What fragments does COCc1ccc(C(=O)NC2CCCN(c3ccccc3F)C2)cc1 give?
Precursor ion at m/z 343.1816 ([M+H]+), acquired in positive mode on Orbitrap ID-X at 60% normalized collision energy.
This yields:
55.0543 10 C4H7+
67.0543 3 C5H7+
89.0386 92 C7H5+
91.0542 3 C7H7+
109.0449 3 C7H6F+
118.0414 3 C8H6O+
121.0649 3 C8H9O+
122.0401 41 C7H5FN+
124.0558 12 C7H7FN+
136.0559 16 C8H7FN+
137.0638 5 C8H8FN+
148.0559 5 C9H7FN+
149.0599 100 C9H9O2+
150.0715 31 C9H9FN+
163.0793 3 C10H10FN+
176.0873 8 C11H11FN+
178.1030 65 C11H13FN+
232.1338 2 C14H18NO2+
